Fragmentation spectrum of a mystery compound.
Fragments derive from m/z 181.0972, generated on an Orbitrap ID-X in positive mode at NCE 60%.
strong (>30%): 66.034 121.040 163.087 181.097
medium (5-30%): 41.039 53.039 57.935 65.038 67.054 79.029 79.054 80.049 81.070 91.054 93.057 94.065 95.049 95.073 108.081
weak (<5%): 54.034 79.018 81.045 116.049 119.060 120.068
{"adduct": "[M+H]+", "formula": "C9H12N2O2", "smiles": "CC1CCc2[nH]nc(C(=O)O)c2C1"}
